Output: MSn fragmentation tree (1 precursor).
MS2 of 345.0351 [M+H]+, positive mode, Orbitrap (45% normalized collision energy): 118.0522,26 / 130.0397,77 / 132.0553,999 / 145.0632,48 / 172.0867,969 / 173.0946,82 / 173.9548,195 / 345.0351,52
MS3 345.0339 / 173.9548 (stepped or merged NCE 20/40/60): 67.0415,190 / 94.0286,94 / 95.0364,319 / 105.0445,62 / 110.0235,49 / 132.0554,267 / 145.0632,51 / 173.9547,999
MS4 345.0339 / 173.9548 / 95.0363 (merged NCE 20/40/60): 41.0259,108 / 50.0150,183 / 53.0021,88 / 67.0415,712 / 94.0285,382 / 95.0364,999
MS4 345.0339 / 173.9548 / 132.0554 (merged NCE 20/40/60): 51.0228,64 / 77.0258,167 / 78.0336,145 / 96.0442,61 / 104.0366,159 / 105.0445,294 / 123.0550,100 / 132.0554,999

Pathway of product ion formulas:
C15H14BrN4O+, minus C10H9N3 gives C5H5BrNO+, minus Br gives C5H5NO+
formula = C15H13BrN4O
smiles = N#Cc1cc(N2CCC(Oc3ccncc3Br)C2)ccn1
